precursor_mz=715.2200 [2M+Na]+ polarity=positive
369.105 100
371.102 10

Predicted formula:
C18H19FN2O2S
What's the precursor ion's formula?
C36H38F2N4NaO4S2+
Instrument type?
Bruker timsTOF Pro 2
CE:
60 eV
CCS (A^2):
253.1
